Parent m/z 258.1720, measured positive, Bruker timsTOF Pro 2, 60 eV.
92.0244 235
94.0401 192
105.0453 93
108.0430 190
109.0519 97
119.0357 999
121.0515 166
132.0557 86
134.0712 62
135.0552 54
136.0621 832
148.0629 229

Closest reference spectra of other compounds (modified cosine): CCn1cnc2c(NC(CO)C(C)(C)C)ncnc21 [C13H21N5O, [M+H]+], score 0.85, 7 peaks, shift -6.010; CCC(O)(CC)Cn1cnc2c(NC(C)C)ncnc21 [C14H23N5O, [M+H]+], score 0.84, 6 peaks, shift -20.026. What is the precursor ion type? [M+H]+. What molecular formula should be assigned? C14H19N5. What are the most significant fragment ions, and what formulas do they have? 148.0629 C6H6N5+, 136.0621 C5H6N5+, 135.0552 C5H5N5+, 121.0515 C5H5N4+, 119.0357 C5H3N4+. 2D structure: CC1(C)CC1CNc1ncnc2c1ncn2C1CC1.
